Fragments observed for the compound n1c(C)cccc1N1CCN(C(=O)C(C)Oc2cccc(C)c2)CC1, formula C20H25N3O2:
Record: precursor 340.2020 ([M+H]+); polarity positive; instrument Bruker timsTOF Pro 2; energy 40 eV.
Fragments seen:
MZ:
91.0549,107.0862,121.0767,133.0767,135.0811,135.0926,161.1081,176.1190
RA:
51,28,87,83,100,78,30,15
